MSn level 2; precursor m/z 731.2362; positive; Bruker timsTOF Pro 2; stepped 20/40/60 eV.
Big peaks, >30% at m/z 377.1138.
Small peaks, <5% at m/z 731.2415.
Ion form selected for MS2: [2M+Na]+
Which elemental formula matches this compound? C17H15FN6O2
